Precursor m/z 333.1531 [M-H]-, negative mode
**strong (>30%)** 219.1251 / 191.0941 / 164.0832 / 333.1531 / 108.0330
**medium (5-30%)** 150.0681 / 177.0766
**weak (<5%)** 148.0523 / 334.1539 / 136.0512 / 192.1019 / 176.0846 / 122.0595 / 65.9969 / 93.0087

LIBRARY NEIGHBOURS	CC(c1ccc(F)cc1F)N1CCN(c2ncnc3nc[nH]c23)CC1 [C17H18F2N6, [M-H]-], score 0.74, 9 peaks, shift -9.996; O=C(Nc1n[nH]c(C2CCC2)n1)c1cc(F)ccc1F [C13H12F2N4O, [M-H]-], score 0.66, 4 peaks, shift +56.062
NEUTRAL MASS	334.1605
FORMULA	C17H20F2N4O
PRECURSOR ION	C17H19F2N4O-
SMILES	Cc1[nH]ncc1C(=O)N1CCN(C(C)c2ccc(F)cc2F)CC1
INSTRUMENT	Bruker timsTOF Pro 2
COLLISION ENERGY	40 eV
CCS	187.7
